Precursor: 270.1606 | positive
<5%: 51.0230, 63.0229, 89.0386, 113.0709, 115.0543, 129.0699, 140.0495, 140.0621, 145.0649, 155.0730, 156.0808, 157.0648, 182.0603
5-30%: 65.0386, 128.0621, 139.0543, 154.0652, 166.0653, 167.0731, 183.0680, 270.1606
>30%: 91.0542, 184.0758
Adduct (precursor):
[M+H]+
Mass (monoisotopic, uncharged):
269.1528
Possible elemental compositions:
C8H21ClFN7 (+0.8 ppm), C16H19N3O (+1.9 ppm), C13H20FN3O2 (-2.3 ppm), C8H23N5O3S (+4.3 ppm), C15H24ClNO (-4.9 ppm); 6 CHNOPSFCl formulas within 5 ppm
Q: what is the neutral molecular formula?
C16H19N3O
Can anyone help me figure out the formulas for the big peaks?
184.0758 C12H10NO+, 167.0731 C12H9N+, 166.0653 C12H8N+, 91.0542 C7H7+, 65.0386 C5H5+
Structural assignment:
O=C(c1cccn1Cc1ccccc1)N1CCNCC1
Instrument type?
Orbitrap ID-X, MSn scans merged into one pseudo-MS2
CE:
NCE 15/20/40/60 merged
